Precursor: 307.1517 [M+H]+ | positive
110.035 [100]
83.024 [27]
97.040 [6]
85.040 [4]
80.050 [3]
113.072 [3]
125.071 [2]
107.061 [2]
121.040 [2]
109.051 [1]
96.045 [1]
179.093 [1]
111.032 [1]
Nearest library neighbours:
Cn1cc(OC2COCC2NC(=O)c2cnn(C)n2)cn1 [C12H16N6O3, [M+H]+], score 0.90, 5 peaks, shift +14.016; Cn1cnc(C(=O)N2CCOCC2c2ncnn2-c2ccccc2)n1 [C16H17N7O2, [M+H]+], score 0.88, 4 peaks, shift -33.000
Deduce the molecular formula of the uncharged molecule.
C13H18N6O3
Which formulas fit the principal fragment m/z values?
110.035 C4H4N3O+, 97.040 C4H5N2O+, 85.040 C3H5N2O+, 83.024 C3H3N2O+, 80.050 C5H6N+
Connectivity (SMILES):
CCn1cc(OC2COCC2NC(=O)c2cnn(C)n2)cn1
Which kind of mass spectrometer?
Bruker timsTOF Pro 2
CE:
60 eV
Collision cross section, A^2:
172.0
